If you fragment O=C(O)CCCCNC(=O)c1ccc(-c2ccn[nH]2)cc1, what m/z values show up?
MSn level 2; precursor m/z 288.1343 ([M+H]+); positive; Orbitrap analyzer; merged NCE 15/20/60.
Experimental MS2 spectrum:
30-100%: 143.061 [C9H7N2+], 171.055 [C10H7N2O+]
5-30%: 116.050 [C8H6N+], 134.061 [C8H8NO+], 288.135 [C15H18N3O3+]
0-5%: 100.076 [C5H10NO+], 142.053 [C9H6N2+]
